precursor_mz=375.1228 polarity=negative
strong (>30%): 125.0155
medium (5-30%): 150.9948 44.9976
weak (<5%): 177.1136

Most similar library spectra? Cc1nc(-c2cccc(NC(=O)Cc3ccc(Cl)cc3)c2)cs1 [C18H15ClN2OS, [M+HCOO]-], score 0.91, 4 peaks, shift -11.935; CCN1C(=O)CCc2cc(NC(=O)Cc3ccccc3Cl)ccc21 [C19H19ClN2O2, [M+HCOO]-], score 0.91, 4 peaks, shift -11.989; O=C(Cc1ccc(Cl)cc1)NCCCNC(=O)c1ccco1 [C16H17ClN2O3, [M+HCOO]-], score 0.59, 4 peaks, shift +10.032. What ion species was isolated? [M+HCOO]-. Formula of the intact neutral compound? C17H19ClN4O. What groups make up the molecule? amide; benzene ring; piperidine; pyrimidine; aryl chloride. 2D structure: O=C(Cc1ccc(Cl)cc1)Nc1cnc(N2CCCCC2)nc1. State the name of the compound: 2-(4-CHLOROPHENYL)-N-[2-(PIPERIDIN-1-YL)PYRIMIDIN-5-YL]ACETAMIDE. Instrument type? Orbitrap ID-X. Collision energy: NCE 60.
